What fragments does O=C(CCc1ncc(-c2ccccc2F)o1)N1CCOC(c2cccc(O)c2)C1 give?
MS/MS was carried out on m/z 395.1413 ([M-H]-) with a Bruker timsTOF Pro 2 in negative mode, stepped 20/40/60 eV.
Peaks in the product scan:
strong (>30%): 395.1418 [C22H20FN2O4-]
medium (5-30%): 121.0295 [C7H5O2-] 131.0381 [C8H5NO-] 134.0413 [C8H5FN-] 135.0453 [C8H7O2-] 142.0299 [C9H4NO-] 162.0363 [C9H5FNO-] 170.0616 [C11H8NO-] 178.0876 [C10H12NO2-] 234.0582 375.1369 [C22H19N2O4-]
weak (<5%): 65.9978 [C3NO-] 123.0448 [C7H7O2-] 144.0460 [C9H6NO-] 148.0777 160.0772 [C10H10NO-]
